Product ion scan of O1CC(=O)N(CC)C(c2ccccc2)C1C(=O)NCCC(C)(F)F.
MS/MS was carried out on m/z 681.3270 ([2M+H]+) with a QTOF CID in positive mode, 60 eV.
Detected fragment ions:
mz,Abundance,ion
86.0606,999,C4H8NO+
206.1182,719,
134.0967,108,C9H12N+
204.1048,103,
114.0572,68,C5H8NO2+
207.1162,58,
174.0918,57,
148.1185,56,
